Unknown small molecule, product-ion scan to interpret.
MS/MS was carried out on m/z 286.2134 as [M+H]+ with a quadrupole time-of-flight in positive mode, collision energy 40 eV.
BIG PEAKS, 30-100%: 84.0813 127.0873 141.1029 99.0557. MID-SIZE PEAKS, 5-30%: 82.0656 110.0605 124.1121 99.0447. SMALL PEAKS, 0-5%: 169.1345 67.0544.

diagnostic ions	84.0813 = tetrahydropyridinium (piperidine type)
formula	C14H27N3O3
groups	secondary amine, urea, piperidine
smiles	CC(C)NC1CCN(C(=O)NCC2COCCO2)CC1
